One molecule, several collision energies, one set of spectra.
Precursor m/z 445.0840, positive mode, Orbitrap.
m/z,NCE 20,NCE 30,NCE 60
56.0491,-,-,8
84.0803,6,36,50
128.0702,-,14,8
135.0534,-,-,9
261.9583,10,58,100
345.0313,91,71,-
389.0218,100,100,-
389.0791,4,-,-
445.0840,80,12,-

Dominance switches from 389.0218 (C11H14IN6O2+) to 261.9583 (C5H5IN5+) across the collision energy range.
Adduct: [M+H]+
Fragments: 389.0218 C11H14IN6O2+, 345.0313 C10H14IN6+, 261.9583 C5H5IN5+, 128.0702 C6H10NO2+, 84.0803 C5H10N+
Formula: C15H21IN6O2
Smiles: CC(C)(C)OC(=O)N1CCCC(n2nc(I)c3c(N)ncnc32)C1
